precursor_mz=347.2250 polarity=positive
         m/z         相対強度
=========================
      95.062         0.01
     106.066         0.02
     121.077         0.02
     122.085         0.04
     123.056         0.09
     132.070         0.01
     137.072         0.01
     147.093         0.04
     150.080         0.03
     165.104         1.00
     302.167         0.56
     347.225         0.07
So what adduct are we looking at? [M+H]+
Deduce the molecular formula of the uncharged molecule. C19H27FN4O
Losses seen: C2H7N (dimethylamine or ethylamine) to 302.167
List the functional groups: amide, tertiary amine, benzene ring, pyrazole, aryl fluoride
Candidate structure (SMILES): CN(C)C(CNC(=O)c1cn(C)nc1C(C)(C)C)c1ccc(F)cc1
Which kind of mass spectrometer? Bruker timsTOF Pro 2
CE: stepped 20/40/60 eV
Collision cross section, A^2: 189.9
